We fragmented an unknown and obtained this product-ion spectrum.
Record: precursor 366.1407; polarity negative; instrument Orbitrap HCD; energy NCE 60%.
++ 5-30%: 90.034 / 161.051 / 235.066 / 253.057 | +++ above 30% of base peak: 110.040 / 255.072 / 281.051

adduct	[M-H]-
formula	C21H19F2N3O
rdbe	13
groups	amide, aniline nitrogen, benzene ring, pyridine, piperidine, aryl fluoride
smiles	O=C(c1cnc2ccc(F)cc2c1Nc1cccc(F)c1)N1CCCCC1
